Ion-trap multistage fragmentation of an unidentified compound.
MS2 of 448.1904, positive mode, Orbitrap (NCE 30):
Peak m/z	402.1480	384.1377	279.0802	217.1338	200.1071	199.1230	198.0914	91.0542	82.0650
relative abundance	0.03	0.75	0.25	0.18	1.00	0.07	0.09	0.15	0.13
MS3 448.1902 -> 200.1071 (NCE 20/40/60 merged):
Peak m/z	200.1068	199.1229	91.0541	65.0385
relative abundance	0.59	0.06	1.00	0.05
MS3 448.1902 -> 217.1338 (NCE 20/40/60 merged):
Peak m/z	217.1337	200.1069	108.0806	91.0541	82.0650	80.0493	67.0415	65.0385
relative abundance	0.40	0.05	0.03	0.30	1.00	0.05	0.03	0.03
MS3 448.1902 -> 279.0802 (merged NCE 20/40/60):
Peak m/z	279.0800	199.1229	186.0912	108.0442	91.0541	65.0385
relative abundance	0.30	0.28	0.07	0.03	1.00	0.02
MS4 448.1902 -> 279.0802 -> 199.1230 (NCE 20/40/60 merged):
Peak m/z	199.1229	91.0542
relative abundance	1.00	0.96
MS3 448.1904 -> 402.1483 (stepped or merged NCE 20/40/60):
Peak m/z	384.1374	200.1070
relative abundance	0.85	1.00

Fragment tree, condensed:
C22H30N3O5S+ -(C9H16N2O4S)-> C13H14NO+
C22H30N3O5S+ -(C9H13NO4S)-> C13H17N2O+
C22H30N3O5S+ -(C2H6O)-> C20H24N3O4S+
- Precursor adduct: [M+H]+
- Identify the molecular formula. C22H29N3O5S
- Identity: ETHYL 4-{[4-(BENZYLCARBAMOYL)PIPERIDIN-1-YL]SULFONYL}-2,5-DIMETHYL-1H-PYRROLE-3-CARBOXYLATE
- Top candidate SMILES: CCOC(=O)c1c(C)[nH]c(C)c1S(=O)(=O)N1CCC(C(=O)NCc2ccccc2)CC1
